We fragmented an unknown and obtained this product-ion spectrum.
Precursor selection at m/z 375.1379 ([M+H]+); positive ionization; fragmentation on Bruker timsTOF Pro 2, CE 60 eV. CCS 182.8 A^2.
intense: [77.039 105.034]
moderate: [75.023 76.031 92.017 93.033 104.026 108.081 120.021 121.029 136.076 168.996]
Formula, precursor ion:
C19H23N2O4S+
For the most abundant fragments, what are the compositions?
168.996 C7H5O3S+, 105.034 C7H5O+, 104.026 C7H4O+, 77.039 C6H5+, 75.023 C6H3+
Which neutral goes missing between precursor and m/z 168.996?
C12H18N2O
Which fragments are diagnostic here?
105.034 = benzoyl, 77.039 = phenyl
Neutral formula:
C19H22N2O4S
What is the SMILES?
COC1Cc2ccccc2N(C(=O)c2cccc(S(=O)(=O)N(C)C)c2)C1
